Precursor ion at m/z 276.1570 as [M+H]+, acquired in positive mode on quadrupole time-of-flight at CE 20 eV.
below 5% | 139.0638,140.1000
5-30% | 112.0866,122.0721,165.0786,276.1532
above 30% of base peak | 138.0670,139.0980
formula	C12H17N7O
precursor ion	C12H18N7O+
smiles	Cc1cc(NC(=O)NC2CCCn3ncnc32)n(C)n1
